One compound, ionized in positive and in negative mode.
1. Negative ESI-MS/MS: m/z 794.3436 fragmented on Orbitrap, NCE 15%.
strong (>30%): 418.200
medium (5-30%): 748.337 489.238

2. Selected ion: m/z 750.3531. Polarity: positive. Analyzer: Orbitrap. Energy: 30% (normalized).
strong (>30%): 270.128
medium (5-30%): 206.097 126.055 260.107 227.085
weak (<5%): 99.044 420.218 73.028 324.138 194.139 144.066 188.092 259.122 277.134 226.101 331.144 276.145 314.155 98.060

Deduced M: 749.3454 from 794.3436 as [M+HCOO]-, 749.3458 from 750.3531 as [M+H]+.
1. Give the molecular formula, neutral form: C39H51N5O8S
2. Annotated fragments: from the [M+H]+ precursor, 260.107 C18H14NO+; 227.085 C10H15N2O2S+; 206.097 C15H12N+; 126.055 C6H8NO2+; 99.044 C5H7O2+
3. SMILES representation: O=C(CCCCC1SCC2NC(=O)NC21)NCCOCCOCCOCCOCCC(=O)NCCC(=O)N1Cc2ccccc2C#Cc2ccccc21
4. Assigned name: DBCO-PEG4-Biotin
